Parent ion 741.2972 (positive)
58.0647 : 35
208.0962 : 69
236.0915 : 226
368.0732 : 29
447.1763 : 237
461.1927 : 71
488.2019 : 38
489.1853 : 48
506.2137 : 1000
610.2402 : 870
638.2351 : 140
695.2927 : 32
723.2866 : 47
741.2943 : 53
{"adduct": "[M+H]+", "neutral_mass": "740.2914", "formula": "C37H48N4O8S2", "fragments": "638.2351 C33H40N3O6S2+; 610.2402 C32H40N3O5S2+; 506.2137 C25H36N3O4S2+; 461.1927 C24H33N2O3S2+; 236.0915 C12H14NO4+", "rdbe": "16", "class": "Organic acids and derivatives > Carboxylic acids and derivatives > Amino acids, peptides, and analogues", "smiles": "CCCCC1(CCCC)CN(c2ccccc2)c2cc(SC)c(OCC(=O)NC(C(=O)NC(CC)C(=O)O)c3ccc(O)cc3)cc2S(=O)(=O)N1", "name": "Odevixibat", "instrument": "Orbitrap ID-X", "collision_energy": "15% (normalized)"}
